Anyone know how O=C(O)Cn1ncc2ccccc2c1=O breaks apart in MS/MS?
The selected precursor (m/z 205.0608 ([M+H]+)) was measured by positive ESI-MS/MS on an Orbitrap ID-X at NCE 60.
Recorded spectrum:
m/z,int,assignment
95.0489,35,
104.0492,75,
105.0445,8,
129.0446,8,C8H5N2+
130.0286,9,C8H4NO+
130.0399,6,
132.0442,100,
159.0553,21,C9H7N2O+
